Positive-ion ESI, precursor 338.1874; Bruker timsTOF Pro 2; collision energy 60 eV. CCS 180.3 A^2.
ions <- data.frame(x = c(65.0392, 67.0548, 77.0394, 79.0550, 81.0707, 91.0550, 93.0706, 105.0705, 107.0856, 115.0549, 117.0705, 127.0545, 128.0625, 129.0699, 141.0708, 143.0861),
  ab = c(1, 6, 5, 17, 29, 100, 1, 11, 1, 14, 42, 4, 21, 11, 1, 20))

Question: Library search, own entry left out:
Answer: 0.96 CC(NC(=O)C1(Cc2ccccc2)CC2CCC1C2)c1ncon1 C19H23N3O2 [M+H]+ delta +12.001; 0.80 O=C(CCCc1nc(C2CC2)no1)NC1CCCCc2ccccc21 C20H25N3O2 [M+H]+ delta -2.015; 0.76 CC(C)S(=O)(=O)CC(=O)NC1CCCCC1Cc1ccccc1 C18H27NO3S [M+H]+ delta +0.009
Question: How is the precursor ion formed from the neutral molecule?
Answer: [M+H]+
Question: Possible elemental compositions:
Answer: C14H29Cl2N5 (+0.4 ppm), C12H25ClFN7O (+2.4 ppm), C20H23N3O2 (+3.3 ppm), C12H28ClN7S (-4.2 ppm), C17H27N3O2S (-6.7 ppm); 28 CHNOPSFCl formulas within 10 ppm
Question: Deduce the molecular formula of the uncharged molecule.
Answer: C20H23N3O2
Question: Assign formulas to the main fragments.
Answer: 128.0625 C10H8+, 117.0705 C9H9+, 91.0550 C7H7+, 81.0707 C6H9+, 79.0550 C6H7+
Question: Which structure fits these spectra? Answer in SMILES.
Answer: Cn1ccc(NC(=O)C2(Cc3ccccc3)CC3CCC2C3)nc1=O
